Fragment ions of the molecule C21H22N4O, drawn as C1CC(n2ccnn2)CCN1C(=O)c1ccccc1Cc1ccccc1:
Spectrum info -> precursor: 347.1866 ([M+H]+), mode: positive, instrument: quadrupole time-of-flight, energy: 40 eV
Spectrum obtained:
195.0813;1000
177.0704;275
194.0732;97
167.0861;39
165.0704;21
Ion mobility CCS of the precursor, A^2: 179.5
